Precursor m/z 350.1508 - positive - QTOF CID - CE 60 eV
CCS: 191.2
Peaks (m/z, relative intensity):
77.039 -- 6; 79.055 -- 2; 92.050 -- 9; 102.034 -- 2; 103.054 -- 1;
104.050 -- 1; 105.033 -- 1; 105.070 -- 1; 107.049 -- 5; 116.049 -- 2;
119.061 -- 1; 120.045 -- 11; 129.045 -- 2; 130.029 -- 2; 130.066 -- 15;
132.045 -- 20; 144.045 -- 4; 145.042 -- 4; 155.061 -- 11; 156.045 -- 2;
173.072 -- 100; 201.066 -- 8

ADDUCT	[M+H]+
CANDIDATE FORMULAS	C9H24FN5O6S (+1.1 ppm), C17H26ClF2NS (-2.1 ppm), C20H19N3O3 (+2.5 ppm), C20H19F4N (-5.3 ppm); 65 CHNOPSFCl formulas within 10 ppm
FORMULA	C20H19N3O3
FRAGMENTS	173.072 C10H9N2O+; 132.045 C8H6NO+; 130.066 C9H8N+
RDBE	13
SMILES	O=C(CCc1nc2ccccc2c(=O)[nH]1)N1CC(Oc2ccccc2)C1
NAME	2-[3-oxo-3-(3-phenoxyazetidin-1-yl)propyl]-3,4-dihydroquinazolin-4-one
